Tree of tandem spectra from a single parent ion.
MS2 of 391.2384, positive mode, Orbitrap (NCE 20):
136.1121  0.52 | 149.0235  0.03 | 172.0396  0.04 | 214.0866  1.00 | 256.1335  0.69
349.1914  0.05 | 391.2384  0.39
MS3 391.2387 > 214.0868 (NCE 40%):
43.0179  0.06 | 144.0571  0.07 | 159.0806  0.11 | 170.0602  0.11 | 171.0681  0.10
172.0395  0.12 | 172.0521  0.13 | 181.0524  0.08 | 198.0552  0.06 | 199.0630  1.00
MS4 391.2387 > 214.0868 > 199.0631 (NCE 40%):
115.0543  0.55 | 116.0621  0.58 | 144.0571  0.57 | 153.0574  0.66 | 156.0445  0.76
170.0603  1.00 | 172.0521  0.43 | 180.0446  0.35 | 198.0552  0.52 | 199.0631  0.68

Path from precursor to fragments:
C25H31N2O2+ -(C12H19N)-> C13H12NO2+ -(CH3)-> C12H9NO2+
Adduct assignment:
[M+H]+
Neutral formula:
C25H30N2O2
To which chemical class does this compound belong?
Hydroxycinnamic acids and derivatives
In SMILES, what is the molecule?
CC(C)c1cc(C=C(C#N)C(=O)NCCCc2ccccc2)cc(C(C)C)c1O
